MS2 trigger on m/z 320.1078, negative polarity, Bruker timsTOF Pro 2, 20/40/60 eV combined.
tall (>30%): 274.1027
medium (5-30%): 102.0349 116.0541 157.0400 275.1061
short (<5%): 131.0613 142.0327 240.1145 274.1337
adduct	[M+HCOO]-
formula	C14H17N3OS
smiles	N#Cc1cccc(CNC(=O)NC2CCCSC2)c1
